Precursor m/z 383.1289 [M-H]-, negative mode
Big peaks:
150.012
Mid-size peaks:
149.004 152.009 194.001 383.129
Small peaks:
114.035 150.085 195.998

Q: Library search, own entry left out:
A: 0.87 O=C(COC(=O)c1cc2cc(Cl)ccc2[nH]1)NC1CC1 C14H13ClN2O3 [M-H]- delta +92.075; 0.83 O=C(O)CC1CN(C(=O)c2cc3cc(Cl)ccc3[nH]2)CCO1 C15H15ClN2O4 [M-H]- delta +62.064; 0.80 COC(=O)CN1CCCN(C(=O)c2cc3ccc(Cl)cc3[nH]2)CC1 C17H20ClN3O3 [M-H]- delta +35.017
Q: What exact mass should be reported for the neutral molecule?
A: 384.1353
Q: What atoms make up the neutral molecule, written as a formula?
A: C20H21ClN4O2
Q: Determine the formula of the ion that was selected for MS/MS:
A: C20H20ClN4O2-
Q: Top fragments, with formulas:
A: 150.012 C8H5ClN-; 149.004 C8H4ClN-
Q: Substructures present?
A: amide; alcohol; benzene ring; pyridine; indole; piperidine; aryl chloride
Q: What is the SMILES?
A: O=C(Nc1cccnc1N1CCC(CO)CC1)c1cc2ccc(Cl)cc2[nH]1
Q: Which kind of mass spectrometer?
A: Bruker timsTOF Pro 2
Q: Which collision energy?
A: 40 eV
Q: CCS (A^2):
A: 193.9
